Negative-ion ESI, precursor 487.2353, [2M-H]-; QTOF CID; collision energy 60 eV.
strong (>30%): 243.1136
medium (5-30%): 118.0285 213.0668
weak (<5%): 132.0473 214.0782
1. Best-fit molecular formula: C14H16N2O2
2. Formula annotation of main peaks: 243.1136 C14H15N2O2-, 213.0668 C12H9N2O2-, 118.0285 C7H4NO-
3. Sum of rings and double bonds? 8
4. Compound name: 6-(butan-2-yl)-2-(3-hydroxyphenyl)-3,4-dihydropyrimidin-4-one
5. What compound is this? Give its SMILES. CCC(C)c1cc(=O)[nH]c(-c2cccc(O)c2)n1
